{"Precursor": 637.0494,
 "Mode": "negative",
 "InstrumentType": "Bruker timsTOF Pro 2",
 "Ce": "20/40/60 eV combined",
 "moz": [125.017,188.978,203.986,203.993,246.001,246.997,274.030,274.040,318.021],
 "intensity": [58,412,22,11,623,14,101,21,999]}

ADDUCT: [2M-H]-
FORMULA: C12H14ClNO5S
FRAGMENTS: 318.021 C12H13ClNO5S-; 246.001 C9H9ClNO3S-; 188.978 C7H6ClO2S-
GROUPS: carboxylic acid, alcohol, sulfonamide, benzene ring, aryl chloride
SMILES: c1(S(=O)(=O)N2CCC2CO)cc(Cl)c(C)c(C(=O)O)c1
